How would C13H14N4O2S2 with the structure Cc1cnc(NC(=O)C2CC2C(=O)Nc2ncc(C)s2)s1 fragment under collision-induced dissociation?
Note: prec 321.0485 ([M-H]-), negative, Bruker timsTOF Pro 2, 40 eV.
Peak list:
109.040 7 C5H5N2O-
112.010 4 C4H4N2S-
113.018 100 C4H5N2S-
120.047 4
135.020 22
147.056 10
161.036 17
163.031 2
174.043 30
175.052 20
192.000 14 C8H4N2O2S-
207.022 27 C9H7N2O2S-
249.047 40
CCS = 182.7
